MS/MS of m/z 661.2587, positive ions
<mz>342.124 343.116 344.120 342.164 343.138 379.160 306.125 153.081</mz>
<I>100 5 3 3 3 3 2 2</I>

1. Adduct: [2M+Na]+
2. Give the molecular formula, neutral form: C16H21N3O2S
3. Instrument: Bruker timsTOF Pro 2
4. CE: 40 eV
5. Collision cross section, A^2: 248.8
